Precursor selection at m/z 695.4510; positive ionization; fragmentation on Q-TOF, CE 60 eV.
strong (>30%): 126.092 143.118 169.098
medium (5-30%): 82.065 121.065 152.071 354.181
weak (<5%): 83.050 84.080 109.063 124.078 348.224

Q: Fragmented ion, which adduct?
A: [2M+H]+
Q: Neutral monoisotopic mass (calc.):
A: 347.2209
Q: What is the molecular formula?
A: C19H29N3O3
Q: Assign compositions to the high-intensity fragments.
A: 169.098 C8H13N2O2+, 152.071 C8H10NO2+, 143.118 C7H15N2O+, 126.092 C7H12NO+, 121.065 C8H9O+, 82.065 C5H8N+
Q: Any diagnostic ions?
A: 121.065 = methoxybenzyl
Q: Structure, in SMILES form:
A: COc1ccc(CCC(C)NC(=O)N2CCC(CC(N)=O)CC2)cc1
Q: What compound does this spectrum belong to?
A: 4-(carbamoylmethyl)-N-[4-(4-methoxyphenyl)butan-2-yl]piperidine-1-carboxamide
